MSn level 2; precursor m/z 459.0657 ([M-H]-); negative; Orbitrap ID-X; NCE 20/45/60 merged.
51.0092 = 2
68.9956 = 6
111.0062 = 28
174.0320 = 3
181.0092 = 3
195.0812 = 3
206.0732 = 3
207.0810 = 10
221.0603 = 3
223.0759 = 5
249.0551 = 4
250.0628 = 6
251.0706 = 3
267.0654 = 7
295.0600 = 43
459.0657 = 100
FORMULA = C21H14F6O5
PRECURSOR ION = C21H13F6O5-
FRAGMENTS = 111.0062 C3H2F3O-, 68.9956 CF3-
CLASS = Hydroxycoumarins
SMILES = CC(OC(=O)c1ccc(Cc2c(O)c3ccccc3oc2=O)cc1)(C(F)(F)F)C(F)(F)F
NAME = Tecarfarin
